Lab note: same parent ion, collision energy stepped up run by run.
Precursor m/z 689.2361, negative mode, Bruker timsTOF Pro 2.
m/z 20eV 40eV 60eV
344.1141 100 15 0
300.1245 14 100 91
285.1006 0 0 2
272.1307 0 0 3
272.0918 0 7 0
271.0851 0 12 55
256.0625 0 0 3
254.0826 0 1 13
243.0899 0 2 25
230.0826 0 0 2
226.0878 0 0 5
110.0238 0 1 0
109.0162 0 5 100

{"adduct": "[2M-H]-", "fragments": "344.1141 C18H18NO6-, 300.1245 C17H18NO4-, 254.0826 C15H12NO3-", "formula": "C18H19NO6", "smiles": "CCOc1cc2c(cc1CNC(=O)c1ccc(C(=O)O)o1)OC(C)C2"}
